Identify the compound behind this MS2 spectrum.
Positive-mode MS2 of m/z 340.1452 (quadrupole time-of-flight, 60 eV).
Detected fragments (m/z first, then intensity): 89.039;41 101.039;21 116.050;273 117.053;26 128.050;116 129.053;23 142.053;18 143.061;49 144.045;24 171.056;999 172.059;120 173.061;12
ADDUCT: [M+H]+
FORMULA: C22H17N3O
SMILES: O=C(Nc1cnc2ccccc2c1)N(c1ccccc1)c1ccccc1
NAME: 1,1-diphenyl-3-(quinolin-3-yl)urea
